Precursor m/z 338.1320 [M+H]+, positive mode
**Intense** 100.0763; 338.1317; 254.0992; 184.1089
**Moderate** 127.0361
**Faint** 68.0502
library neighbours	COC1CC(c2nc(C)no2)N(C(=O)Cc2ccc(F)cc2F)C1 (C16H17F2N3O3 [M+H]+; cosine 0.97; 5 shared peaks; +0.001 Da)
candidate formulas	C10H23Cl2F2N5O (-0.1 ppm), C16H17F2N3O3 (+2.7 ppm), C10H19F4N3O5 (-4.0 ppm), C24H16FN (-5.8 ppm), C11H15F4N7O (-8.0 ppm); 59 CHNOPSFCl formulas within 10 ppm
formula	C16H17F2N3O3
fragments	254.0992 C13H14F2NO2+, 127.0361 C7H5F2+, 100.0763 C5H10NO+
groups	amide, methoxy, benzene ring, pyrrolidine, aryl fluoride
smiles	COC1CC(c2nc(C)no2)N(C(=O)Cc2cc(F)ccc2F)C1
instrument	Bruker timsTOF Pro 2
collision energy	20 eV
ccs	171.8
